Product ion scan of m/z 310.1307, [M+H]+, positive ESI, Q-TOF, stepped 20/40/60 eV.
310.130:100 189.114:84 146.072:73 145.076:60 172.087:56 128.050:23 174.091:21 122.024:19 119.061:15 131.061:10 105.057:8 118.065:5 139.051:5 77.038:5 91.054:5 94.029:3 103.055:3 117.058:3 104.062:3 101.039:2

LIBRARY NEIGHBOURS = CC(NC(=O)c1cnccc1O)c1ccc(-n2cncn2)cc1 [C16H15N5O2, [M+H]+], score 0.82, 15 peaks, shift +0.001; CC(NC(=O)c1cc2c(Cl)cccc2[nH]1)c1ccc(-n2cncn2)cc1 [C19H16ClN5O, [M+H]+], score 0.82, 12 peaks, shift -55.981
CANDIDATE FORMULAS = C13H24FNO2S2 (+0.6 ppm), C16H15N5O2 (+2.7 ppm), C7H18F3N5O5 (-8.3 ppm), C13H25ClNO3P (-8.5 ppm), C9H20FN7S2 (+9.3 ppm); 32 CHNOPSFCl formulas within 10 ppm
FORMULA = C16H15N5O2
PRECURSOR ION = C16H16N5O2+
FRAGMENTS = 189.114 C10H13N4+; 172.087 C10H10N3+; 146.072 C8H8N3+
SMILES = CC(NC(=O)c1cccnc1O)c1ccc(-n2cncn2)cc1
NAME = 2-hydroxy-N-{1-[4-(1H-1,2,4-triazol-1-yl)phenyl]ethyl}pyridine-3-carboxamide
